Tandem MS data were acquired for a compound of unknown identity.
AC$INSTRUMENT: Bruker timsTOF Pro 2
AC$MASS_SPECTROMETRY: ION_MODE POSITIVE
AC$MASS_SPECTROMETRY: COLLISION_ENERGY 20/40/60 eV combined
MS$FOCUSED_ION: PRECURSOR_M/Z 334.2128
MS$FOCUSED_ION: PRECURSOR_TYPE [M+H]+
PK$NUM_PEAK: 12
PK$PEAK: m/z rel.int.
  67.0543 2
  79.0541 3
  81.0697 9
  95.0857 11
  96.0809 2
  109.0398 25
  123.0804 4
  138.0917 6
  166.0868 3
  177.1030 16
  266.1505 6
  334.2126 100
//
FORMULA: C18H27N3O3
SMILES: Cn1nc(C2CCCC2)cc1C(=O)N1CCC(CCC(=O)O)CC1
